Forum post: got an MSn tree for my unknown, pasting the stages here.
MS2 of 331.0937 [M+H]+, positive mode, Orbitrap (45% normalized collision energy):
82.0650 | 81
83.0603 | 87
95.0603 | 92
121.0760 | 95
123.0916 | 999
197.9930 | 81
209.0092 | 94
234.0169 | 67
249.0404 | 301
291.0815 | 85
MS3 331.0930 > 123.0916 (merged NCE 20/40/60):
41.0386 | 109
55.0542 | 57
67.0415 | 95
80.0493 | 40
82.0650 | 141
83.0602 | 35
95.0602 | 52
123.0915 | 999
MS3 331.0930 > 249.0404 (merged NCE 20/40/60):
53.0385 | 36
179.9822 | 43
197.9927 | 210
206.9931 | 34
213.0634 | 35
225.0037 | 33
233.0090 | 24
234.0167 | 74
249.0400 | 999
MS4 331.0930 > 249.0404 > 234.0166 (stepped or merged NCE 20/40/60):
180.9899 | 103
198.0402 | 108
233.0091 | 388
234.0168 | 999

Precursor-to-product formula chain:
C14H15ClF3N4+ -(C7H4ClF3N2)-> C7H11N2+
C14H15ClF3N4+ -(C4H6N2)-> C10H9ClF3N2+ -(CH3)-> C9H6ClF3N2+
Formula: C14H14ClF3N4
Smiles: Cc1nccn1CC1CN(c2ncc(C(F)(F)F)cc2Cl)C1
